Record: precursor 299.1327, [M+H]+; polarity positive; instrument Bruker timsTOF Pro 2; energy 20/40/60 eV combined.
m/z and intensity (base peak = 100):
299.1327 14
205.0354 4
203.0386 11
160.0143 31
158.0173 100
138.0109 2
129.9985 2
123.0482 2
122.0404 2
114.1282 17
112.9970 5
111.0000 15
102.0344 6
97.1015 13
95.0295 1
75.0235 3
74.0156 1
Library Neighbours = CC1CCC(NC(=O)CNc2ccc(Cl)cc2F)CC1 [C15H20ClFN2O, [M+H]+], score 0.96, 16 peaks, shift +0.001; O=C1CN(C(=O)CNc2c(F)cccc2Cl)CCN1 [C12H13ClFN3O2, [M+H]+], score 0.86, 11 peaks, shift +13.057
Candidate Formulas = C16H18N4S (+0.7 ppm), C11H21F2N2O3P (-1.2 ppm), C15H20ClFN2O (+2.0 ppm); 31 CHNOPSFCl formulas within 10 ppm
Formula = C15H20ClFN2O
Groups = amide, aniline nitrogen, benzene ring, aryl fluoride, aryl chloride
Smiles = CC1CCCCC1NC(=O)CNc1ccc(Cl)cc1F
